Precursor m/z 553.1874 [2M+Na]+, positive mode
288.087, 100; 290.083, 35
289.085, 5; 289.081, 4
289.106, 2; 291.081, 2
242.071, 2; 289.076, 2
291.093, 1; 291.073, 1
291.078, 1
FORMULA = C13H16ClN3O
FRAGMENTS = 288.087 C13H16ClN3NaO+
INSTRUMENT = Bruker timsTOF Pro 2
COLLISION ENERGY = 60 eV
CCS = 236.8
